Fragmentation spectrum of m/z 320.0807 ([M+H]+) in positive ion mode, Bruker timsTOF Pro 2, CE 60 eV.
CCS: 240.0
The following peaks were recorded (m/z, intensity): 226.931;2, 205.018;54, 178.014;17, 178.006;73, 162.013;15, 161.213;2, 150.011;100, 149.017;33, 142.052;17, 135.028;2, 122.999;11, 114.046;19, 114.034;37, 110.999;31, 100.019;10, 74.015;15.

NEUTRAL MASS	319.0724
PRECURSOR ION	C15H15ClN3O3+
FORMULA	C15H14ClN3O3
GROUPS	carboxylic acid; amide; benzene ring; pyrrolidine; pyrazole; aryl chloride
SMILES	c1[nH]nc(-c2cccc(Cl)c2)c1C(=O)N1CCC(C(=O)O)C1
NAME	1-[3-(3-chlorophenyl)-1H-pyrazole-4-carbonyl]pyrrolidine-3-carboxylic acid
